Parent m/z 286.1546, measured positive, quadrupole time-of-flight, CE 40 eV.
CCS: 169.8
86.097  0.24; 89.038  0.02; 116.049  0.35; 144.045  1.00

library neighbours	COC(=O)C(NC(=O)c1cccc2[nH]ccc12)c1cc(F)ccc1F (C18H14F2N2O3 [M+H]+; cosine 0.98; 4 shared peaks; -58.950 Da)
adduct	[M+H]+
candidate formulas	C16H19N3O2 (-1.4 ppm), C11H20ClN7 (+1.6 ppm), C9H16FN9O (+4.0 ppm); 21 CHNOPSFCl formulas within 10 ppm
formula	C16H19N3O2
smiles	O=C(NCC(=O)N1CCCCC1)c1cc2ccccn2c1
